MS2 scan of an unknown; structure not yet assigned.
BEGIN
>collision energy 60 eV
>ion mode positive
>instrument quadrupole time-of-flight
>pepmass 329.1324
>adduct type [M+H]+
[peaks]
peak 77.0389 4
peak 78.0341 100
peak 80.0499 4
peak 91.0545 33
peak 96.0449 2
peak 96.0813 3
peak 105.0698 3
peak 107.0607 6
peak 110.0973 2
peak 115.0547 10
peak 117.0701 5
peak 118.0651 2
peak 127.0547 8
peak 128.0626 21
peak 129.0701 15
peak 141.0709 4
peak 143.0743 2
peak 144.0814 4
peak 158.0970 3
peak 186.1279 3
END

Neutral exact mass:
328.1245
Fragment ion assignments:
129.0701 C10H9+; 128.0626 C10H8+; 127.0547 C10H7+; 117.0701 C9H9+; 115.0547 C9H7+; 91.0545 C7H7+; 80.0499 C5H6N+; 78.0341 C5H4N+
Fragment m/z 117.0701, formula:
C9H9+
Molecular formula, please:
C18H20N2O2S
Resolved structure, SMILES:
O=S(=O)(c1ccccn1)N1CC(c2ccccc2)C2(CCC2)C1
